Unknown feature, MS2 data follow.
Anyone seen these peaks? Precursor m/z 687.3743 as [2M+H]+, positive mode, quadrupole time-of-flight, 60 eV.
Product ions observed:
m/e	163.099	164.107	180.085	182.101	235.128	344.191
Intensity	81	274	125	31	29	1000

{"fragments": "344.191 C18H26N5S+, 180.085 C10H14NS+, 164.107 C8H12N4+", "formula": "C18H25N5S", "smiles": "c1sc(C2CCCCC2)nc1CN1CCn2c(nnc2C2CC2)C1"}
